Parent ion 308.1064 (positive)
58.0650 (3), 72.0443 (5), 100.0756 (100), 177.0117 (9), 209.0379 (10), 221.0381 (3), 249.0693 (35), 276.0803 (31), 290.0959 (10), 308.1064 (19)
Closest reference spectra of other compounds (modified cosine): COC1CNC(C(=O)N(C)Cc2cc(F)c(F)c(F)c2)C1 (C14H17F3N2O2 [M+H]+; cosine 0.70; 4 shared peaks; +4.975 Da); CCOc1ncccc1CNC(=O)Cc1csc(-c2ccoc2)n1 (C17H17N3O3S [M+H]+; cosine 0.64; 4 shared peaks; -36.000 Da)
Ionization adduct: [M+H]+
What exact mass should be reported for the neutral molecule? 307.0991
Formulas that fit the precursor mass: C14H17N3O3S (+0.2 ppm), C14H14F5NO (-1.4 ppm), C22H13NO (-1.9 ppm); 24 CHNOPSFCl formulas within 5 ppm
Which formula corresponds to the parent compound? C14H17N3O3S
Major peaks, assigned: 290.0959 C14H16N3O2S+; 276.0803 C13H14N3O2S+; 249.0693 C12H13N2O2S+; 209.0379 C9H9N2O2S+; 100.0756 C5H10NO+
Which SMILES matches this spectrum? COC(=O)c1cnc(NCCCNC(C)=O)c2ccsc12
MS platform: Orbitrap ID-X
Which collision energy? 30% (normalized)
